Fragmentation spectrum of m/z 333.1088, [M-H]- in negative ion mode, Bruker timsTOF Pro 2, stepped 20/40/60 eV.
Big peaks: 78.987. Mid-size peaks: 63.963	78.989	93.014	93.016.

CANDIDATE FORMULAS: C14H20F2N2O3S (-0.6 ppm), C12H15ClN10 (-2.7 ppm), C11H18F4N2O5 (+2.7 ppm), C10H19F4N4O2P (-6.3 ppm), C12H22N4O3S2 (+8.2 ppm); 76 CHNOPSFCl formulas within 10 ppm
FORMULA: C14H20F2N2O3S
FRAGMENTS: 93.014 C6H2F-; 78.987 CH3O2S-; 63.963 O2S-
GROUPS: sulfone; urea; benzene ring; aryl fluoride
SMILES: CCC(NC(=O)NCCCS(C)(=O)=O)c1cc(F)ccc1F
